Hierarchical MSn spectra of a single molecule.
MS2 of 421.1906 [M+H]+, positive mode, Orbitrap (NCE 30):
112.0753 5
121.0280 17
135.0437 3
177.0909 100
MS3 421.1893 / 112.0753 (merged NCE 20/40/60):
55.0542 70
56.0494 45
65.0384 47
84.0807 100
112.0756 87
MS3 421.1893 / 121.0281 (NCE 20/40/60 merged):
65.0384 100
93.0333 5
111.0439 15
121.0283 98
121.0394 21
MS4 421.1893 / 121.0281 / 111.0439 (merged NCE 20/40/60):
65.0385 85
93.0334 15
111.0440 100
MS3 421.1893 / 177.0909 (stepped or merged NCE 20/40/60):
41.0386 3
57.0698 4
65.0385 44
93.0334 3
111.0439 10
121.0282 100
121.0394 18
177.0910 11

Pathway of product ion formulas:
C20H29N4O4S+, minus C14H19N3O3S gives C6H10NO+
C20H29N4O4S+, minus C13H24N4O2S gives C7H5O2+
C20H29N4O4S+, minus C9H16N4O2S gives C11H13O2+
Q: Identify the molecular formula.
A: C20H28N4O4S
Q: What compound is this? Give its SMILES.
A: CCCCOc1ccc(C(=O)N2CCCN(S(=O)(=O)c3cn(C)cn3)CC2)cc1
